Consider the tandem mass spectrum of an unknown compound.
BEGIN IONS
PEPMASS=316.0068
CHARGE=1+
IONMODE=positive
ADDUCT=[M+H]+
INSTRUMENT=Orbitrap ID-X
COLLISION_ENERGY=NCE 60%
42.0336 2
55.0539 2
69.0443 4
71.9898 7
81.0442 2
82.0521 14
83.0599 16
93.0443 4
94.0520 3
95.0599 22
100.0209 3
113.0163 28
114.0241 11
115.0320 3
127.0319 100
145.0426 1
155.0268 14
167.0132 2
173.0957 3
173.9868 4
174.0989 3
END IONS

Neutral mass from [M+H]+: 316.0068 - 1.0073 = 314.9995 Da.
formula_candidates=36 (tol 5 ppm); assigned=C12H11Cl2N3OS; error=-1.5 ppm; rdbe=8
Proposed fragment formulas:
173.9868 C7H6Cl2N+, loss of C5H6N2OS
155.0268 C6H7N2OS+, loss of C6H5Cl2N
127.0319 C5H7N2S+, loss of C7H5Cl2NO
114.0241 C4H6N2S+, loss of C8H6Cl2NO
113.0163 C4H5N2S+, loss of C8H7Cl2NO
83.0599 C4H7N2+, loss of C8H5Cl2NOS
82.0521 C4H6N2+, loss of C8H6Cl2NOS
71.9898 C2H2NS+, loss of C10H10Cl2N2O
69.0443 C3H5N2+, loss of C9H7Cl2NOS
Structure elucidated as Cn1ccnc1SCC(=O)Nc1cc(Cl)cc(Cl)c1; its formula is C12H11Cl2N3OS.
